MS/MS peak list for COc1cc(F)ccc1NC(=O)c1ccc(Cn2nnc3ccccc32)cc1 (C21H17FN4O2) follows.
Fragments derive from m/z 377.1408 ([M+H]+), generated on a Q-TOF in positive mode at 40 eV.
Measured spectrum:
118.0419 [100.0]  230.0983 [31.0] [C14H13FNO+]  90.0467 [27.2]  215.0845 [20.4]  89.0392 [11.4]  140.0513 [11.0] [C7H7FNO+]  112.0563 [9.0] [C6H7FN+]  258.0931 [7.5] [C15H13FNO2+]  179.0734 [3.3]  92.0501 [2.1]
Ion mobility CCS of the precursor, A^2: 200.3
